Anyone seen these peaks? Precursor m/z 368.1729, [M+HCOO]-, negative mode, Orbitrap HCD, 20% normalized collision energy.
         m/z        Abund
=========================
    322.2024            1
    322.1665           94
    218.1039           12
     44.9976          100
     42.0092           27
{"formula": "C18H21N5O", "groups": "benzene ring", "smiles": "CCn1nnnc1NCc1cccc(OCc2ccc(C)cc2)c1"}
